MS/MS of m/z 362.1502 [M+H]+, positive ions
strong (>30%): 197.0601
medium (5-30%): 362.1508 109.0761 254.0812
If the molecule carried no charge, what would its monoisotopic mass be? 361.1426. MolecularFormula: C21H19N3O3. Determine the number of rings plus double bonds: 14. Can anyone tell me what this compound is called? 2-[(4-phenoxyphenyl)formamido]-N-[(pyridin-4-yl)methyl]acetamide. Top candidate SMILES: O=C(CNC(=O)c1ccc(Oc2ccccc2)cc1)NCc1ccncc1. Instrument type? Bruker timsTOF Pro 2. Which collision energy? 20 eV. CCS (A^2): 200.8.
